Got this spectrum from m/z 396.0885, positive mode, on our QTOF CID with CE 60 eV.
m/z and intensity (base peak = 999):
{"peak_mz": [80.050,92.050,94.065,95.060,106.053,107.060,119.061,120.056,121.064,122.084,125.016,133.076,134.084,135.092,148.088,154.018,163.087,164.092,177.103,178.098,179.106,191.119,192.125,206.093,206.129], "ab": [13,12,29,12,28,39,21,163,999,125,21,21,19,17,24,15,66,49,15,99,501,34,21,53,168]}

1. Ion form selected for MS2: [M+H]+
2. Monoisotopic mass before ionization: 395.0803
3. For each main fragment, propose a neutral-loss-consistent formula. 206.129 C11H16N3O+, 121.064 C8H9O+, 120.056 C6H6N3+
4. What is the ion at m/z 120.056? C6H6N3+
5. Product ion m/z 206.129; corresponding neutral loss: C7H4Cl2O2
6. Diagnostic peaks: 125.016 = chlorobenzyl
7. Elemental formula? C18H19Cl2N3O3
8. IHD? 10
9. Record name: 2-(2,3-dichlorophenoxy)-N-[5-(morpholin-4-yl)pyridin-2-yl]propanamide
10. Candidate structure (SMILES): Clc1c(Cl)cccc1OC(C)C(=O)Nc1ccc(N2CCOCC2)cn1
